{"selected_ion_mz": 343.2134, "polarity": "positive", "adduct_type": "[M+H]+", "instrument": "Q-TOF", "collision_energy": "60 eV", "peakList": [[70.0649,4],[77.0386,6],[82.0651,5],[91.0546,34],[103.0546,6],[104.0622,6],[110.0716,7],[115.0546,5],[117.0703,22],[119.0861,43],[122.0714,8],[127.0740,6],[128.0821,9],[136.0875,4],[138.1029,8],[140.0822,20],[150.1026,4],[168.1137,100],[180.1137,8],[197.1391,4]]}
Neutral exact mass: 342.2056. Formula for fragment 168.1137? C8H14N3O+. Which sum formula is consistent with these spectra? C19H26N4O2. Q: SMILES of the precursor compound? CCc1ccccc1CC(=O)N1CCCC(c2nnc(CO)n2C)C1.
